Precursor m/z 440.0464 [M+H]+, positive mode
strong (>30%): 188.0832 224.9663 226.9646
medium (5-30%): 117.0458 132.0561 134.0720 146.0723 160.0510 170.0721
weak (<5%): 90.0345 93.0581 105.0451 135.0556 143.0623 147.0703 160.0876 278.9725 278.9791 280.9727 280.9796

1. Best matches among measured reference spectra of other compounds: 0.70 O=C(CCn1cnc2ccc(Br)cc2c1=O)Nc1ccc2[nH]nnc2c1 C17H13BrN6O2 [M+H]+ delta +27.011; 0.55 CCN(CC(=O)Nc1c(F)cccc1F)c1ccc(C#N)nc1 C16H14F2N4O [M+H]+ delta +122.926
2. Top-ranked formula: C18H14BrN7O2
3. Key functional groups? amide, benzene ring, pyrimidine, aryl bromide
4. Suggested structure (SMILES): O=C(CCn1cnc2ccc(Br)cc2c1=O)Nc1cccc(-n2cnnn2)c1
5. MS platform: Bruker timsTOF Pro 2
6. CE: 40 eV
7. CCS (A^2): 188.3
